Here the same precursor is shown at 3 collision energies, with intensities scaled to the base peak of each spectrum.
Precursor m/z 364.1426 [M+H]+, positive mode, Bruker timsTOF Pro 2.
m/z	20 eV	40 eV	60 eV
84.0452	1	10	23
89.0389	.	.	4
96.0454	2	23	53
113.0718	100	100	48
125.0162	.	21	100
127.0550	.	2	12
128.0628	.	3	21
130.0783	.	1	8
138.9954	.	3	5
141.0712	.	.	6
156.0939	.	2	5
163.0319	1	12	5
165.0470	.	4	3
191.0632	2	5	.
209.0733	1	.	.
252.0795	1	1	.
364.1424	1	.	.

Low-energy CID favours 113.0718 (C5H9N2O+), whereas high-energy CID favours 125.0162 (C7H6Cl+).
1. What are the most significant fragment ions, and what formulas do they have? 163.0319 C10H8Cl+; 128.0628 C10H8+; 127.0550 C10H7+; 125.0162 C7H6Cl+; 113.0718 C5H9N2O+; 96.0454 C5H6NO+; 84.0452 C4H6NO+
2. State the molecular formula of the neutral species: C18H22ClN3O3
3. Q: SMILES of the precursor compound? Cc1cc(CNC(=O)NCC2(c3ccc(Cl)cc3)CCOCC2)no1
